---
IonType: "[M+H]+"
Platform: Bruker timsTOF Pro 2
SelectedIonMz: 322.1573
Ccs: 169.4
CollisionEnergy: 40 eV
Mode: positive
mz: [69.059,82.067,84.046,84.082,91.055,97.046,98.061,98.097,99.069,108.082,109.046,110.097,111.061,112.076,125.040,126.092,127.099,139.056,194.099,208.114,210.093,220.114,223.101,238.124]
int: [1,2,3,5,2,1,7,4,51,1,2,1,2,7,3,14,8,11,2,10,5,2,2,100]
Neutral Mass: 321.1489
Precursor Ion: C16H21FN3O3+
Fragments: 238.124 C13H17FNO2+; 126.092 C7H12NO+; 99.069 C5H9NO+
Formula: C16H20FN3O3
Rdbe: 8
Groups: tertiary amine; benzene ring; morpholine; aryl fluoride
Smiles: Cc1noc(C2C(C)OCCN2CCOc2ccccc2F)n1
